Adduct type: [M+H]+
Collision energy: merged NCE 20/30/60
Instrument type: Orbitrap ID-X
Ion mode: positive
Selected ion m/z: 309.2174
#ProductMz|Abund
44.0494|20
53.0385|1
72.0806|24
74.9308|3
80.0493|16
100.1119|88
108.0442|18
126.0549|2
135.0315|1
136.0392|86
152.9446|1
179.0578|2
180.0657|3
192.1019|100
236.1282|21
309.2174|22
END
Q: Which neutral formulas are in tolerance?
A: C17H28N2O3 (+0.4 ppm), C10H28N8OS (-1.8 ppm), C14H29FN2O4 (-3.3 ppm); 7 CHNOPSFCl formulas within 5 ppm
Q: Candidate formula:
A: C17H28N2O3
Q: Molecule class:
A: Benzene and substituted derivatives / Benzoic acids and derivatives
Q: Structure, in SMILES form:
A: CCCCOc1cc(C(=O)OCCN(CC)CC)ccc1N
Q: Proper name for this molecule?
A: Oxybuprocaine
